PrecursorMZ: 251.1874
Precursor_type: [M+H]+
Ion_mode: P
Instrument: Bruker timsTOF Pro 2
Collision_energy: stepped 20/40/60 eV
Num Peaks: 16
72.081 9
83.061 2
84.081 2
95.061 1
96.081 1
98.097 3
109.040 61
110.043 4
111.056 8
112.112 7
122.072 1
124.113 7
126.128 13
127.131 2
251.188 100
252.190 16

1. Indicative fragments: 84.081 = tetrahydropyridinium (piperidine type)
2. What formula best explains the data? C13H22N4O
3. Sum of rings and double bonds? 5
4. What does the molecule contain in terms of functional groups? amide; tertiary amine; piperidine; pyrazole
5. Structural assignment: CCN1CCCC(CNC(=O)c2ccn(C)n2)C1
